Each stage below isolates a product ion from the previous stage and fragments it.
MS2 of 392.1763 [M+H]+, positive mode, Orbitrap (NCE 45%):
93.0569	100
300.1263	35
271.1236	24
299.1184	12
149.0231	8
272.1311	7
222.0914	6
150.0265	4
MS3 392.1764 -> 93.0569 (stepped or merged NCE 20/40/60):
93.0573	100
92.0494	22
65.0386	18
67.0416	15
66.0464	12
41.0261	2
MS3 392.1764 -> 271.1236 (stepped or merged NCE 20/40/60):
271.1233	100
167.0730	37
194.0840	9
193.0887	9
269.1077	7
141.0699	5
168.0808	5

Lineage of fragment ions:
C26H22N3O+ -(C20H15N2O)-> C6H7N+
C26H22N3O+ -(C7H7NO)-> C19H15N2+
Molecular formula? C26H21N3O
Elucidated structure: O=C1N(c2ccccc2)c2ccccc2C1(Cc1ccncc1)Cc1ccncc1
Which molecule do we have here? Linopirdine
